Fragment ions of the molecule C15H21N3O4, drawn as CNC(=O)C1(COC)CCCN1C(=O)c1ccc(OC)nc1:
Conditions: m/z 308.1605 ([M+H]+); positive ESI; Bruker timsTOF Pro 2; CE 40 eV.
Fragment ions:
136.0398	100
108.0448	10
95.0125	10
138.0552	8
109.0527	5
114.0916	3
80.0498	3
106.0288	3
82.0655	3
